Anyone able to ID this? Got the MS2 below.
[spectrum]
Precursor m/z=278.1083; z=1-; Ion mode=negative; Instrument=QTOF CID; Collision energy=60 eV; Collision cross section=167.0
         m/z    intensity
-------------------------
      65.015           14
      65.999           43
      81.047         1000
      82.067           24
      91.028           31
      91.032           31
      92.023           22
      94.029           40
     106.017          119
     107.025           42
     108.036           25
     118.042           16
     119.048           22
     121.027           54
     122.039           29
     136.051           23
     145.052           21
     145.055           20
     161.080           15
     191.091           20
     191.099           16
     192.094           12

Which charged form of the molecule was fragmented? [M-H]-. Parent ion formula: C12H16N5OS-. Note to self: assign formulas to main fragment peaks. 107.025 C5H3N2O-; 94.029 C5H4NO-; 81.047 C4H5N2-. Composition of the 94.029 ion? C5H4NO-. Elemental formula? C12H17N5OS. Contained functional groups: aniline nitrogen; pyrazole. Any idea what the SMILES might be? CCc1nsc(NC2CCOC2c2cnn(C)c2)n1.
